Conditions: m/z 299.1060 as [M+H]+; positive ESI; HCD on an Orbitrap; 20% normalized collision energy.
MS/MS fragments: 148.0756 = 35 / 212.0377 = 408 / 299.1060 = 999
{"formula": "C13H18N2O4S", "precursor_ion": "C13H19N2O4S+", "fragments": "212.0377 C9H10NO3S+, 148.0756 C9H10NO+", "smiles": "CN(C)S(=O)(=O)c1ccc(C(=O)N2CC(CO)C2)cc1"}
